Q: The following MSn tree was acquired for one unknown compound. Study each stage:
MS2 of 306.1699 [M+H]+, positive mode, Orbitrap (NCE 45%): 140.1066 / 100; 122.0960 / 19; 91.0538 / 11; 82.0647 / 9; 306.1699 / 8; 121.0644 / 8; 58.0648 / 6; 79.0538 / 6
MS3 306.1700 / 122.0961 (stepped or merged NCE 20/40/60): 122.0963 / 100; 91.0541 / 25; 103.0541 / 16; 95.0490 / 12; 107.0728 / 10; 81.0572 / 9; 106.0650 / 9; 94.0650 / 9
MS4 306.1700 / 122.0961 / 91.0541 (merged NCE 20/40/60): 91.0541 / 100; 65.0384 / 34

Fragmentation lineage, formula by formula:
C17H24NO4+, minus C9H12O4 gives C8H12N+, minus CH5N gives C7H7+
Top-ranked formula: C17H23NO4. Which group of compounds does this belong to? Tropane alkaloids. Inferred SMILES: CN1C2CC(OC(=O)C(CO)c3ccccc3)CC1C(O)C2. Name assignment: anisodamine.
